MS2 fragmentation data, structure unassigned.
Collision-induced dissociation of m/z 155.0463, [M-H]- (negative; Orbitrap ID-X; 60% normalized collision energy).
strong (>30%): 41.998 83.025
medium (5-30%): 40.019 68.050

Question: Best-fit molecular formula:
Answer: C6H8N2O3
Question: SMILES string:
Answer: CCn1c(C(=O)O)c[nH]c1=O
